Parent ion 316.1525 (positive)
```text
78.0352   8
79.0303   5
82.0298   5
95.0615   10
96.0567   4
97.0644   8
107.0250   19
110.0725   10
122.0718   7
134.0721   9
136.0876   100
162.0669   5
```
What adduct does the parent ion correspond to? [M+H]+
If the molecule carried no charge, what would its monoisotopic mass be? 315.1444
Give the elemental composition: C14H17N7O2
Major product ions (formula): 136.0876 C7H10N3+, 107.0250 C5H3N2O+, 95.0615 C5H7N2+
DBE: 10
What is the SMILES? Cc1nnc2n1CC(Nc1c(C#N)c(=O)n(C)c(=O)n1C)CC2
Instrument: Bruker timsTOF Pro 2
Energy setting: 60 eV
Collision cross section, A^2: 175.6
